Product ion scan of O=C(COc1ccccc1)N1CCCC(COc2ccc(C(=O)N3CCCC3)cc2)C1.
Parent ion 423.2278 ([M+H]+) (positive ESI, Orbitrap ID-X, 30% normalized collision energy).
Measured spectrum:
mz: 232.1333, int: 100 C14H18NO2+ | mz: 352.1541, int: 9 C21H22NO4+
mz: 370.1647, int: 20 | mz: 423.2278, int: 4 C25H31N2O4+
